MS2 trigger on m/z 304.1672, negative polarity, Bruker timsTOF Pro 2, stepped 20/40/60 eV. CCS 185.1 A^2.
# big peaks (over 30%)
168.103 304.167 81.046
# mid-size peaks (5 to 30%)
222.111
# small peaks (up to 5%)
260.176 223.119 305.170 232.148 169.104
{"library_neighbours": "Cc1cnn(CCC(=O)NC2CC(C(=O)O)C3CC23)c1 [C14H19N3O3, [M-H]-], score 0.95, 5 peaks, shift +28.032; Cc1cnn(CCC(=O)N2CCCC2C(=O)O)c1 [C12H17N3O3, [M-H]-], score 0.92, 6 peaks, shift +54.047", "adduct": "[M-H]-", "formula": "C16H23N3O3", "precursor_ion": "C16H22N3O3-", "fragments": "222.111 C12H16NO3-, 168.103 C9H14NO2-, 81.046 C4H5N2-", "name": "1-[3-(4-methyl-1H-pyrazol-1-yl)propanoyl]-octahydro-1H-cyclopenta[b]pyridine-4-carboxylic acid", "smiles": "Cc1cnn(CCC(=O)N2CCC(C(=O)O)C3CCCC32)c1"}
